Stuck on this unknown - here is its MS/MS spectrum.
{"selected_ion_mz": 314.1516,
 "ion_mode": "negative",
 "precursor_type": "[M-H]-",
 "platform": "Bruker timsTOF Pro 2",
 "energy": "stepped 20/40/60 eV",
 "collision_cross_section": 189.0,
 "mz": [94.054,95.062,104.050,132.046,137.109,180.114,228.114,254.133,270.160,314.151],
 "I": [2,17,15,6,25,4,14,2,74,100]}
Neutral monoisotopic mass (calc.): 315.1583
Annotated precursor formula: C17H20N3O3-
Interpreted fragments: 270.160 C16H20N3O-, 228.114 C13H14N3O-, 180.114 C9H14N3O-, 137.109 C8H13N2-, 132.046 C8H6NO-, 104.050 C7H6N-, 95.062 C5H7N2-
Interpret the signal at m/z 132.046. C8H6NO-
Which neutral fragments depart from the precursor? CO2 (carbon dioxide) to 270.160
What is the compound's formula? C17H21N3O3
Double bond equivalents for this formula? 9
Does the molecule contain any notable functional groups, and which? carboxylic acid, amide, benzene ring, pyrazole
Which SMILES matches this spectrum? CCCn1nc(C)c(C(=O)NCc2cccc(C(=O)O)c2)c1C
